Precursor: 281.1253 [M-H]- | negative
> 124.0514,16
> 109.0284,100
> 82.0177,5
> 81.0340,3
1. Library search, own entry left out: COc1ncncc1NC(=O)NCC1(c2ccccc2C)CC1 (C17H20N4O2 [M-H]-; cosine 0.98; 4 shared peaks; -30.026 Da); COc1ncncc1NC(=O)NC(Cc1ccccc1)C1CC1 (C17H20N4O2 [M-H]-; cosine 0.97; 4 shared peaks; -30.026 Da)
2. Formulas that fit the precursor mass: C10H20F2N4OS (0.0 ppm), C12H18N4O4 (-0.8 ppm), C13H19FN4S (+4.0 ppm), C11H23ClN2O4 (-7.3 ppm); 20 CHNOPSFCl formulas within 10 ppm
3. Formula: C12H18N4O4
4. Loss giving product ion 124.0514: C7H11NO3
5. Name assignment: 1-[(4-hydroxyoxan-4-yl)methyl]-3-(5-methoxypyrimidin-4-yl)urea
6. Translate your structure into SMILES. COc1cncnc1NC(=O)NCC1(O)CCOCC1
7. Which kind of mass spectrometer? Bruker timsTOF Pro 2
8. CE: 40 eV
9. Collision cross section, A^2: 167.4
